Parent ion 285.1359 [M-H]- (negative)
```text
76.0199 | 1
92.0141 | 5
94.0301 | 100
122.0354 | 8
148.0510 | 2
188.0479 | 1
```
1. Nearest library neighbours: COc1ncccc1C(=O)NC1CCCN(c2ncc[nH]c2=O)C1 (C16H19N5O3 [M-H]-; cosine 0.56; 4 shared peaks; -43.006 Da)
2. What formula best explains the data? C15H18N4O2
3. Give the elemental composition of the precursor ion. C15H17N4O2-
4. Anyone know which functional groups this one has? amide; pyridine; pyrazole
5. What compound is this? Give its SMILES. Cc1cc(NC(=O)c2cccc(=O)[nH]2)nn1C(C)C1CC1
6. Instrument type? Bruker timsTOF Pro 2
7. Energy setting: 60 eV
8. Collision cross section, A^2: 178.0
